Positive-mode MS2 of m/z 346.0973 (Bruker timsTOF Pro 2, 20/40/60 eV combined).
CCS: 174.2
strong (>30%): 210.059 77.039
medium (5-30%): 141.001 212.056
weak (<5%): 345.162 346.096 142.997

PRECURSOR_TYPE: [M+H]+
Neutral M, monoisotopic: 345.0896
Parent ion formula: C15H16N5O3S+
Any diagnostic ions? 77.039 = phenyl
Top-ranked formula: C15H15N5O3S
IHD? 11
Write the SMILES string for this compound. O=S(=O)(c1ccccc1)N1CCCC1c1nc(-c2cc[nH]n2)no1
